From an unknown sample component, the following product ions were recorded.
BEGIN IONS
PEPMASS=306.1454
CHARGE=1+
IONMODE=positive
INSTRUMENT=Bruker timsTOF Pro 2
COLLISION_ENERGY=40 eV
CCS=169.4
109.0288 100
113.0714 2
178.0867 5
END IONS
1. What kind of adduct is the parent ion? [M+H]+
2. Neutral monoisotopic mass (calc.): 305.1376
3. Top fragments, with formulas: 178.0867 C10H12NO2+, 109.0288 C6H5O2+
4. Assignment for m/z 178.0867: C10H12NO2+
5. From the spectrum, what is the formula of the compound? C15H19N3O4
6. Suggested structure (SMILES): CCn1cc(OC2COCC2NC(=O)c2ccoc2C)cn1
